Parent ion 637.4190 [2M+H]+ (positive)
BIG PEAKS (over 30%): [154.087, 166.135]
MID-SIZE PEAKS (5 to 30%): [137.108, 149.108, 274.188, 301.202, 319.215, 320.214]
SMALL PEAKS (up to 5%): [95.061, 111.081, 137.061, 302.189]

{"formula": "C17H26N4O2", "name": "5-(3-{7,7-dimethyl-1H,4H,5H,6H,7H,8H-pyrazolo[4,3-c]azepin-5-yl}-3-oxopropyl)-5-methylpyrrolidin-2-one", "smiles": "CC1(C)Cc2[nH]ncc2CN(C(=O)CCC2(C)CCC(=O)N2)C1", "instrument": "Bruker timsTOF Pro 2", "collision_energy": "60 eV", "ccs": "243.0"}
